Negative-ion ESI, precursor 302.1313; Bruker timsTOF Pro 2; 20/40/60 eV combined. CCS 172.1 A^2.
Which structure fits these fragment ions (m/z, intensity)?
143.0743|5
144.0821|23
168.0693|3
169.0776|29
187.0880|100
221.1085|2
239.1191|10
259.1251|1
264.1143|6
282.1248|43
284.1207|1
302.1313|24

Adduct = [M-H]-
Formula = C16H18FN3O2
Name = (2S,4R)-1-(4,6-dimethyl-1H-indole-2-carbonyl)-4-fluoropyrrolidine-2-carboxamide
Smiles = Cc1cc(C)c2cc(C(=O)N3CC(F)CC3C(N)=O)[nH]c2c1
